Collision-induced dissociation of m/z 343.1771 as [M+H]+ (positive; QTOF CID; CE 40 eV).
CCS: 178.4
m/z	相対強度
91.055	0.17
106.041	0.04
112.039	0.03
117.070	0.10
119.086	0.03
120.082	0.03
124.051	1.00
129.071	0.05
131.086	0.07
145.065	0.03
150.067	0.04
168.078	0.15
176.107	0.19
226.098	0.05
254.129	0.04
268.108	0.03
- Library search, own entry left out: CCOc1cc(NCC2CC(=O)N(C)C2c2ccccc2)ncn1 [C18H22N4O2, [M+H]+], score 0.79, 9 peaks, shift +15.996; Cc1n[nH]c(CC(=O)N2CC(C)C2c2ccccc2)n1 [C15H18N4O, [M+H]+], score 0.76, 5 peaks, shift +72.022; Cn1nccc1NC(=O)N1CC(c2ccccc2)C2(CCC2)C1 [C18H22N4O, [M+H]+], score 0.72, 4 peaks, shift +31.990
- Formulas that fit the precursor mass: C18H22N4O3 (+1.8 ppm), C16H24F2N4S (+2.5 ppm), C12H24F2N4O5 (-4.8 ppm), C13H28FN2O5P (-6.3 ppm); 48 CHNOPSFCl formulas within 10 ppm
- What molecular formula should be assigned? C18H22N4O3
- Looking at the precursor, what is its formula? C18H23N4O3+
- Assigned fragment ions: 176.107 C11H14NO+; 168.078 C7H10N3O2+; 124.051 C5H6N3O+; 117.070 C9H9+; 91.055 C7H7+
- Are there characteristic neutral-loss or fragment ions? 91.055 = benzyl/tropylium
- Total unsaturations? 10
- SMILES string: CN1C(=O)CC(CNc2cncc(OCCO)n2)C1c1ccccc1
- Identified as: (4S,5R)-4-({[6-(2-hydroxyethoxy)pyrazin-2-yl]amino}methyl)-1-methyl-5-phenylpyrrolidin-2-one
